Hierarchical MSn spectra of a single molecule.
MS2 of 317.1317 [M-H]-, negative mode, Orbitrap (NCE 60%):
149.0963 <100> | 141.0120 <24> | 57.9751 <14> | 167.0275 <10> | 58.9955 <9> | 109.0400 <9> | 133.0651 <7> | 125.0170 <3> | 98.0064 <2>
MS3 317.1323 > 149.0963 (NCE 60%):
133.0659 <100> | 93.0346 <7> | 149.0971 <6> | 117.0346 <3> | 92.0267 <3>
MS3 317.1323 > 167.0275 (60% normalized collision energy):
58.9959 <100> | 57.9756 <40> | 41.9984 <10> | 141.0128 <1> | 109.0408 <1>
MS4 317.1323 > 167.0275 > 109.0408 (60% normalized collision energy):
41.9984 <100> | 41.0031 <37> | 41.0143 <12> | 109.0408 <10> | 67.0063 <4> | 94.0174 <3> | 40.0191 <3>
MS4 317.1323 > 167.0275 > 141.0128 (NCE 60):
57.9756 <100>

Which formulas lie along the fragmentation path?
C17H21N2O2S- -(C7H8N2OS)-> C10H13O-
C17H21N2O2S- -(C10H14O)-> C7H7N2OS- -(C2H2S)-> C5H5N2O-
C17H21N2O2S- -(C10H14O)-> C7H7N2OS- -(C2H2)-> C5H5N2OS-
{"formula": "C17H22N2O2S", "smiles": "Cc1cc(=O)nc(SCCOc2ccc(C(C)(C)C)cc2)[nH]1"}
